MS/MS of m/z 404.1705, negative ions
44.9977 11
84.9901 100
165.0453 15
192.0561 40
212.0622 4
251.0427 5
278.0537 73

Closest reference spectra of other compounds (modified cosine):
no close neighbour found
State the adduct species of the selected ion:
[M-H]-
Which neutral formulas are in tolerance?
C20H22F3N5O (+0.3 ppm), C11H25F2N7O7 (-1.4 ppm), C10H29ClN9O4P (+2.3 ppm), C17H35Cl2FNO2P (+2.8 ppm), C17H28F5NO2S (+4.2 ppm); 54 CHNOPSFCl formulas within 5 ppm
Which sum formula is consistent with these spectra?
C20H22F3N5O
Fragment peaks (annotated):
192.0561 C12H6N3-, 84.9901 CF3O-
Chemotaxonomic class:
Imidazoles
Give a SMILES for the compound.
CN1CCC(CNc2ccc3ncc(-c4cccc(OC(F)(F)F)c4)n3n2)CC1
Instrument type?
Orbitrap ID-X
Energy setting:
NCE 60
